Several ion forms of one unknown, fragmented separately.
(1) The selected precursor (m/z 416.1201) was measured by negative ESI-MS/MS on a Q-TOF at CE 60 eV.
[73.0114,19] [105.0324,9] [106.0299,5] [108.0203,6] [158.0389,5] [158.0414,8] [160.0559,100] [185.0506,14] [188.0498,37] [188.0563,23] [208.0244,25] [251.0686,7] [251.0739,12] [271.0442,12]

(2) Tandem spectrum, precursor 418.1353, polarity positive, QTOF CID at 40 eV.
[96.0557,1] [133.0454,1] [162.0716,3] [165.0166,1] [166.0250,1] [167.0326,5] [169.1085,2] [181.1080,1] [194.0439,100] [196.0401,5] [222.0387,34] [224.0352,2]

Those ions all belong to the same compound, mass 417.1274 from 416.1201 as [M-H]-; 417.1280 from 418.1353 as [M+H]+.
So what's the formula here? C19H20FN5O3S. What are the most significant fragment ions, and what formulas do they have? from the [M-H]- precursor, 208.0244 C10H7FNOS-; 108.0203 C4H2N3O-. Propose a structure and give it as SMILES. Cc1sc(=O)n(CC(=O)Nc2ccn(CC(=O)N(C)C)n2)c1-c1ccc(F)cc1.
